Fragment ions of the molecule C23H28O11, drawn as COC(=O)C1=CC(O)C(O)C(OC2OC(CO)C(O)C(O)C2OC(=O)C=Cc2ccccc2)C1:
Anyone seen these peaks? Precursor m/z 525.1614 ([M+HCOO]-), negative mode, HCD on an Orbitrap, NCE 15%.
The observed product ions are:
BIG PEAKS, >30%	147.0453
MID-SIZE PEAKS, 5-30%	189.0555,161.0456,113.0246,119.0351,179.0561,89.0244,101.0245,161.0610,44.9981,309.0965,59.0138,71.0139,219.0658
SMALL PEAKS, <5%	143.0351,237.0762,479.1532,151.0402,169.0506,249.0759
